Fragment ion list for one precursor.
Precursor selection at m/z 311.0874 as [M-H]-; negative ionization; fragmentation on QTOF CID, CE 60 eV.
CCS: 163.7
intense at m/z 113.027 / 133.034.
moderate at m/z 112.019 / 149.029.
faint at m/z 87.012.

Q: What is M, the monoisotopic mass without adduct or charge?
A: 312.0944
Q: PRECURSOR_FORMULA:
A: C14H16FN2O3S-
Q: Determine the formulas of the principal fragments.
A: 149.029 C5H9O3S-; 133.034 C5H9O2S-; 112.019 C8H2N-
Q: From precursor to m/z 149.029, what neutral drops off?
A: C9H7FN2
Q: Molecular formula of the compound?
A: C14H17FN2O3S
Q: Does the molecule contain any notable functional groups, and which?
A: sulfonamide, benzene ring, indole, aryl fluoride
Q: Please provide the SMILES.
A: CC1COCCN(S(=O)(=O)c2c[nH]c3cccc(F)c23)C1
